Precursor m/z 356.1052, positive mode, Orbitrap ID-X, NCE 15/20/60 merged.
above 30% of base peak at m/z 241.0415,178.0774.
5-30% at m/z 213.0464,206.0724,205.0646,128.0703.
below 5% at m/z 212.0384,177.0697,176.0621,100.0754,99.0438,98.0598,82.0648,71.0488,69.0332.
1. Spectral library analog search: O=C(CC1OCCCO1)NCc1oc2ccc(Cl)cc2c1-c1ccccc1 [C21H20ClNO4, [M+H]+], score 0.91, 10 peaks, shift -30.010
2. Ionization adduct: [M+H]+
3. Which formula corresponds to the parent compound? C20H18ClNO3
4. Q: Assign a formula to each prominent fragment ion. 241.0415 C15H10ClO+, 178.0774 C14H10+, 128.0703 C6H10NO2+
5. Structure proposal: C(NC(=O)C1CCOC1)c1oc2ccc(Cl)cc2c1-c1ccccc1
6. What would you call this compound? N-[(5-chloro-3-phenyl-1-benzofuran-2-yl)methyl]oxolane-3-carboxamide
